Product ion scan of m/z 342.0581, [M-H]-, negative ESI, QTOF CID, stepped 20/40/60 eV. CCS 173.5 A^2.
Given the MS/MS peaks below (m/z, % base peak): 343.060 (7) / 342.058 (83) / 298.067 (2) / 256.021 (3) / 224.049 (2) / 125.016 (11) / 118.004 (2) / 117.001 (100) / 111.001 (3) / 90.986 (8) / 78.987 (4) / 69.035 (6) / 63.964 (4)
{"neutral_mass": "343.0645", "precursor_ion": "C15H17ClNO4S-", "fragments": "256.021 C11H11ClNO2S-; 125.016 C7H6Cl-; 117.001 C4H5O2S-; 90.986 C2H3O2S-; 78.987 CH3O2S-; 63.964 O2S-", "formula": "C15H18ClNO4S", "groups": "carboxylic acid; tertiary amine; benzene ring; aryl chloride", "smiles": "C=CCN(Cc1c(Cl)cccc1C(=O)O)C1CCS(=O)(=O)C1"}
